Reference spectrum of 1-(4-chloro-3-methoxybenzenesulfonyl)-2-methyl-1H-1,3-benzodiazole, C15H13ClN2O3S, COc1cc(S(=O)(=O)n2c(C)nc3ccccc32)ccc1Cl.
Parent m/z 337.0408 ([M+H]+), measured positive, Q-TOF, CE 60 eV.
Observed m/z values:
mz,intensity,formula
74.0158,6,C6H2+
75.0238,17,C6H3+
77.0394,40,C6H5+
79.0184,8,
97.9923,8,
107.0132,9,
111.0002,71,C6H4Cl+
113.0162,4,
125.9873,100,C6H3ClO+
131.0609,17,C8H7N2+
132.0684,15,C8H8N2+
139.0063,3,
141.0110,5,
157.0053,7,
CCS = 170.0
